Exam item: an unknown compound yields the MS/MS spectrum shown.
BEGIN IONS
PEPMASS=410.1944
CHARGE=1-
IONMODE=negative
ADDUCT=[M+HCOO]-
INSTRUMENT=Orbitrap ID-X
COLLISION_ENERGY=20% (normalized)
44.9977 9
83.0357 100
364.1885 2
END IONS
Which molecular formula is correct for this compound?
C19H23N7O
Structure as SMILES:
Cc1nnnn1C(Cc1ccccc1)C(=O)NCc1cccc(N(C)C)n1
